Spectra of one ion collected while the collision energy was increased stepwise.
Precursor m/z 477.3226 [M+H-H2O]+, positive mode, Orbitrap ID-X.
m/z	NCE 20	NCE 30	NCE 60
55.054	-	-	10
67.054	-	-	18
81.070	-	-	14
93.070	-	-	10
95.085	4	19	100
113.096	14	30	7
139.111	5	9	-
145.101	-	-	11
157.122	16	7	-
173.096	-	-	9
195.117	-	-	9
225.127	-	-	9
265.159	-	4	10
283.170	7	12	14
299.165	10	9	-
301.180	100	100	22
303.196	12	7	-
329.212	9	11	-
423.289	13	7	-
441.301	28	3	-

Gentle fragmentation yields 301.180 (C19H25O3+) as the main ion, while stronger fragmentation makes 95.085 (C7H11+) the main ion.
Question: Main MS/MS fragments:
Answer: 441.301 C28H41O4+, 423.289 C28H39O3+, 329.212 C21H29O3+, 303.196 C19H27O3+, 301.180 C19H25O3+, 299.165 C19H23O3+, 283.170 C19H23O2+, 265.159 C19H21O+
Question: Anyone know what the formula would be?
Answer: C28H46O7
Question: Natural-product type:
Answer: Terpenoids > Steroids
Question: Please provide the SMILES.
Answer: CC(CC(O)C(C)(O)C1CCC2(O)C3=CC(=O)C4CC(O)C(O)CC4(C)C3CCC12C)C(C)(C)O
Question: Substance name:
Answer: Makisteron-A
